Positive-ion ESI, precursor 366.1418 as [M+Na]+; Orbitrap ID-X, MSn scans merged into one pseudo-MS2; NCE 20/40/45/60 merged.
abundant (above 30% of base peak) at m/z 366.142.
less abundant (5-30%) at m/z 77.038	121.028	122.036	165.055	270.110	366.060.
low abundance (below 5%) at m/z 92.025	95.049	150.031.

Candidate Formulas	C18H21N3O4 (-1.8 ppm), C11H21N9O2S (-3.8 ppm), C13H24F3N3O2S (-4.5 ppm); 24 CHNOPSFCl formulas within 5 ppm
Formula	C18H21N3O4
Precursor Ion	C18H21N3NaO4+
Fragments	270.110 C14H17NNaO3+, 165.055 C9H9O3+, 150.031 C9H5NNa+, 122.036 C7H6O2+, 121.028 C7H5O2+, 95.049 C6H7O+, 92.025 C6H4O+, 77.038 C6H5+
Groups	amide, methoxy, benzene ring, piperidine
Smiles	COc1cccc(C(=O)N2CCCC(Oc3cccnn3)C2)c1OC
